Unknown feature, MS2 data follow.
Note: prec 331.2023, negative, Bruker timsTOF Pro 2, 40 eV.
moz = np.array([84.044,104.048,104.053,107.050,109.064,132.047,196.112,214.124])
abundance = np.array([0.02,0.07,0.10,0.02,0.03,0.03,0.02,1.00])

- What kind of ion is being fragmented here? [M-H]-
- Proposed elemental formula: C19H28N2O3
- Any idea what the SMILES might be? O=C(CC1(N2CCOCC2)CCCC1)NC(CO)c1ccccc1
- Name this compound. N-(2-hydroxy-1-phenylethyl)-2-[1-(morpholin-4-yl)cyclopentyl]acetamide
